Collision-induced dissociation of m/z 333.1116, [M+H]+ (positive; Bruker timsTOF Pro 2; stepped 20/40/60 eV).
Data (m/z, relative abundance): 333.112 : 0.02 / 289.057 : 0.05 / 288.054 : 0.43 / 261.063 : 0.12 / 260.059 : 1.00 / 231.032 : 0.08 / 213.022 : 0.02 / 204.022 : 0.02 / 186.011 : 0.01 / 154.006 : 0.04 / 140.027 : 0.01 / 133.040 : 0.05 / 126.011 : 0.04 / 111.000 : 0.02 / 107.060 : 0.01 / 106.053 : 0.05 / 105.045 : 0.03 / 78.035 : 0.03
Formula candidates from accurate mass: C8H19Cl2FN8O (+0.1 ppm), C16H17ClN4O2 (+1.0 ppm), C12H18FN4O4P (-1.9 ppm), C14H16N6O2S (-3.7 ppm), C19H13FN4O (-9.1 ppm); 82 CHNOPSFCl formulas within 10 ppm
What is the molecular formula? C16H17ClN4O2
Main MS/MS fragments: 288.054 C14H11ClN3O2+, 260.059 C13H11ClN3O+, 231.032 C12H8ClN2O+, 133.040 C7H5N2O+, 106.053 C6H6N2+
Deduced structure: CCNC(=O)CNc1ccc(C(=O)Nc2cccc(Cl)c2)cn1
